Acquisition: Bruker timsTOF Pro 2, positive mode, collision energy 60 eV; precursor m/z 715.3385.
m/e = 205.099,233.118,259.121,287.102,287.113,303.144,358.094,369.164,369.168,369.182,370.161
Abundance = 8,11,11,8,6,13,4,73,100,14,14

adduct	[2M+Na]+
formula	C16H22N6O3
smiles	CCc1n[nH]c(C2CN(C(=O)CCc3nc(C4CC4)no3)CCO2)n1
